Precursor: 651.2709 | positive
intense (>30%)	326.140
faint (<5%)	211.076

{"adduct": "[2M+H]+", "neutral_mass": "325.1314", "formula": "C19H19NO4", "precursor_ion": "C38H39N2O8+", "smiles": "C(Oc1ccccc1)c1ccc(C(=O)N2CCCC2C(=O)O)cc1", "name": "1-[4-(phenoxymethyl)benzoyl]pyrrolidine-2-carboxylic acid", "instrument": "Bruker timsTOF Pro 2", "collision_energy": "20 eV", "ccs": "255.2"}
